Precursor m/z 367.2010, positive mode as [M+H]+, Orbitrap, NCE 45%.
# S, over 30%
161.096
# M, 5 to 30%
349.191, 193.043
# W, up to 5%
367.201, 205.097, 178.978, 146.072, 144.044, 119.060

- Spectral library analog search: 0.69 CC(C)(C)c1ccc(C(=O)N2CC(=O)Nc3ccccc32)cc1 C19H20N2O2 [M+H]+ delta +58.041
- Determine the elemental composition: C22H26N2O3
- Major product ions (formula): 349.191 C22H25N2O2+; 161.096 C11H13O+
- Structure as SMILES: c1cc(OC)c(N2CCCC2=O)cc1NC(=O)c1ccc(C(C)(C)C)cc1
